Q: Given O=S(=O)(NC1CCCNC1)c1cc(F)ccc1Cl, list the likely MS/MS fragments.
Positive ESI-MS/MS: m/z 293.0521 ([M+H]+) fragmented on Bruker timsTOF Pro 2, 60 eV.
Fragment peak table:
s > 30 %: 84.0812 [C5H10N+]. m 5–30 %: 82.0656 [C5H8N+]; 128.9913. w ≤ 5 %: 108.9846.
Ion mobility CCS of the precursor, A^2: 161.8
